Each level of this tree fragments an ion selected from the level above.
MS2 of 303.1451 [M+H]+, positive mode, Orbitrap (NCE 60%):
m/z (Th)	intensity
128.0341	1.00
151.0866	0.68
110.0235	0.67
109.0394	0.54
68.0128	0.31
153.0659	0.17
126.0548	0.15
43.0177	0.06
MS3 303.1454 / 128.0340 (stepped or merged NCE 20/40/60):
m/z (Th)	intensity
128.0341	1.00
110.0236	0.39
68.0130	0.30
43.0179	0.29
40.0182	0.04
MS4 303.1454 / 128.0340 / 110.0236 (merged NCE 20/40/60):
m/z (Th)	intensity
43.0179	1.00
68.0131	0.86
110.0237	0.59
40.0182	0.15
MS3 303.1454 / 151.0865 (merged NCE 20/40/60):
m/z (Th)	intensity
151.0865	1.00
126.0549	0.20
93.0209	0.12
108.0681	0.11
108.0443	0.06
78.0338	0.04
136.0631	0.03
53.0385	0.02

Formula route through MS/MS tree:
C15H19N4O3+, minus C7H8N2O2 gives C8H11N2O+
Top-ranked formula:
C15H18N4O3
Give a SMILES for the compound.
COc1ccnc(N2CCN(C(=O)c3ncoc3C)CC2)c1
